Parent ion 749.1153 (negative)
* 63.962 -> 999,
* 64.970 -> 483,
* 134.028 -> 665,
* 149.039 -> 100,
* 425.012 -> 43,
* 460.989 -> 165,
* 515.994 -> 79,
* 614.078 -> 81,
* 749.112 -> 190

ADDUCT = [M-H]-
FORMULA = C33H31Cl2F3N6O3S2
GROUPS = amide; sulfonamide; benzene ring; piperidine; pyrrolidine; thiophene; pyrazole
NAME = CB1-IN-1
SMILES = O=C(NN1CCCCC1)c1nn(-c2ccc(Cl)cc2Cl)c(-c2ccc(C#Cc3ccc(C(F)(F)F)cc3)s2)c1CNS(=O)(=O)N1CCCC1
INSTRUMENT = Orbitrap ID-X, MSn scans merged into one pseudo-MS2
COLLISION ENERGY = stepped or merged NCE 20/30/40/60
